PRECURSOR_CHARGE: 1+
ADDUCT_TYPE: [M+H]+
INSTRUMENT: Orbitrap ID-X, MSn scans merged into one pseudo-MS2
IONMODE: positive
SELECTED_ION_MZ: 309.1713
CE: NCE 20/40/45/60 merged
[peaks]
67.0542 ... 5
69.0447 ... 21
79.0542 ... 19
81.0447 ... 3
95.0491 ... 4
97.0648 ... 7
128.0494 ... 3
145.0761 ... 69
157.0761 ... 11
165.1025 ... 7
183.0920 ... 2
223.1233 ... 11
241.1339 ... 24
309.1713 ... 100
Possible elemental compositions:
C10H22ClFN8 (+0.1 ppm), C18H20N4O (+1.0 ppm), C15H29FOS2 (-1.2 ppm), C8H18F2N10O (+2.3 ppm), C8H21FN10S (-4.9 ppm); 12 CHNOPSFCl formulas within 5 ppm
What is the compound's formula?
C18H20N4O
What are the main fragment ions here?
241.1339 C15H17N2O+, 223.1233 C15H15N2+, 145.0761 C9H9N2+, 79.0542 C6H7+, 69.0447 C3H5N2+
Can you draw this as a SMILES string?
OC1CC(Cn2cccn2)CC1Nc1ccnc2ccccc12
